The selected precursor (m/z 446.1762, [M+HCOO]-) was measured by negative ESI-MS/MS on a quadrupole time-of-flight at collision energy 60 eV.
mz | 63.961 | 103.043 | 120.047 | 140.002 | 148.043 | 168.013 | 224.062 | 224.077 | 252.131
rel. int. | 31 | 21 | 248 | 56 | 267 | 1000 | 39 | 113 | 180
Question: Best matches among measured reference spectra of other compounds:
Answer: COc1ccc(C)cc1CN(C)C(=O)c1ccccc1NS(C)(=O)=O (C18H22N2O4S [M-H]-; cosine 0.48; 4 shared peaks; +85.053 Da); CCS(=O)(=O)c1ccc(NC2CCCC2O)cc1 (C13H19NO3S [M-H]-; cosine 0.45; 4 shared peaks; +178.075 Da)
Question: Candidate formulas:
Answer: C21H27N3O3S (+1.7 ppm), C26H24FNO2 (-2.8 ppm), C16H25ClFN7O2 (+9.4 ppm); 97 CHNOPSFCl formulas within 10 ppm
Question: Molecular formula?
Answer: C21H27N3O3S
Question: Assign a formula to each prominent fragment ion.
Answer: 224.077 C11H14NO2S-, 168.013 C7H6NO2S-, 148.043 C5H10NO2S-, 120.047 C7H6NO-, 63.961 O2S-
Question: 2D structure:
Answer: C1CCN(S(=O)(=O)c2ccc(CNC(=O)c3cccc(N(C)C)c3)cc2)CC1
